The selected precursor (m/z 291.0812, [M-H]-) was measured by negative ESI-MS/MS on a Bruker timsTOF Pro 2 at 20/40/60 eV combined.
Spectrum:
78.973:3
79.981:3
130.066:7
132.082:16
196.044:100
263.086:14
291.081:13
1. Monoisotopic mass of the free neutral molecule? 292.0882
2. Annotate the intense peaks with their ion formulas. 263.086 C13H15N2O2S-, 196.044 C9H10NO2S-, 79.981 H2NO2S-
3. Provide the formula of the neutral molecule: C14H16N2O3S
4. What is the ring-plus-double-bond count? 8
5. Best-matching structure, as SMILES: O=S(=O)(NCCc1cnoc1)c1ccc2c(c1)CCC2
6. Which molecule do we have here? N-[2-(1,2-oxazol-4-yl)ethyl]-2,3-dihydro-1H-indene-5-sulfonamide
